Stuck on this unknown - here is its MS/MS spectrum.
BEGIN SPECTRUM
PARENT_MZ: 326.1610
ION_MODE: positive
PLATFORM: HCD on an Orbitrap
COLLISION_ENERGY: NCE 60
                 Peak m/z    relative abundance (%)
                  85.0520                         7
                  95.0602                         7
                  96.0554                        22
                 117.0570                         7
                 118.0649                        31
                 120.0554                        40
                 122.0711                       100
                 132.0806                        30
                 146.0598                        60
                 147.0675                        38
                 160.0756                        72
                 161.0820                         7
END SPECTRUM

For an [M+H]+ ion, the uncharged species has mass 326.1610 - 1.0073 = 325.1537 Da.
15 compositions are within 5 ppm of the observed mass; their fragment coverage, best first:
C17H19N5O2 -0.5 ppm, 100%
C14H20FN5O3 -4.0 ppm, 100%
C12H20ClN9 +2.2 ppm, 75%
Candidate C17H19N5O2 preferred (-0.5 ppm, RDBE 11); candidates such as C14H20FN5O3 achieve the same coverage only with more heteroatom kinds.
Observed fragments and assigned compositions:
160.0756 C10H10NO+, loss of C7H10N4O
146.0598 C9H8NO+, loss of C8H12N4O
122.0711 C6H8N3+, loss of C11H12N2O2
120.0554 C6H6N3+, loss of C11H14N2O2
118.0649 C8H8N+, loss of C9H12N4O2
Assigned: 2-[(1-methyl-1H-indol-4-yl)oxy]-N-[2-(2-pyrimidinylamino)ethyl]acetamide / C17H19N5O2 / Cn1ccc2c(OCC(=O)NCCNc3ncccn3)cccc21
What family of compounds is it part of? N-alkylindoles
